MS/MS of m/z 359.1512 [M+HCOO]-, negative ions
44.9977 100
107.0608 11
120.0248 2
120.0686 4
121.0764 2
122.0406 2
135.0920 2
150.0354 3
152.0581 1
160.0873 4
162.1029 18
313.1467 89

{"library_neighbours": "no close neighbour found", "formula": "C17H19FN4O", "fragments": "313.1467 C17H18FN4O-; 162.1029 C9H12N3-; 160.0873 C9H10N3-; 120.0686 C7H8N2-; 107.0608 C6H7N2-", "neutral_losses": "CH2O2 (formic acid from the adduct) to 313.1467", "groups": "urea; benzene ring; pyrazole; aryl fluoride", "smiles": "O=C(NCc1ccc(F)cc1)N1CCn2nc(C3CC3)cc2C1", "instrument": "Orbitrap ID-X", "collision_energy": "NCE 15/20/60 merged"}
